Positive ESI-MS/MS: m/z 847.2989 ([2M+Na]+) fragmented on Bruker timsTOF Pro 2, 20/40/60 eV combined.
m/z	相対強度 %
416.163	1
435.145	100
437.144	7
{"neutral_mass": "412.1554", "formula": "C23H25ClN2O3", "rdbe": "12"}
